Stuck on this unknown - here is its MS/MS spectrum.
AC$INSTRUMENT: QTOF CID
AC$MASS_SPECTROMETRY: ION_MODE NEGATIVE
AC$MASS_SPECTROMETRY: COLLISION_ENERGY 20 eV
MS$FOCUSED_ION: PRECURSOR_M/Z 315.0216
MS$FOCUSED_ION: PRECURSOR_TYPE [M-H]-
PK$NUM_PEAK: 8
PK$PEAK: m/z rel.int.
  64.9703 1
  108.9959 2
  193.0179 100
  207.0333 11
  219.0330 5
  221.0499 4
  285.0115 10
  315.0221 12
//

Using [M-H]-, the arithmetic 315.0216 + 1.0073 gives 316.0289 Da for M.
Taking C12H13ClN2O4S from the 88 candidates at 10 ppm (+1.3 ppm error, RDBE 7).
My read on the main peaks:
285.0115 C11H10ClN2O3S-, loss of formaldehyde (CH2O)
207.0333 C10H8ClN2O-, loss of C2H4O3S
193.0179 C9H6ClN2O-, loss of C3H6O3S
Fragment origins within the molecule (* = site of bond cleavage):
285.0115 *CS(=O)(=O)C(C)c1nc(-c2ccc(Cl)cc2)no1
207.0333 *C(C)c1nc(-c2ccc(Cl)cc2)no1
193.0179 *C(*)c1nc(-c2ccc(Cl)cc2)no1
These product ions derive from CC(c1nc(-c2ccc(Cl)cc2)no1)S(=O)(=O)CCO, molecular formula C12H13ClN2O4S.
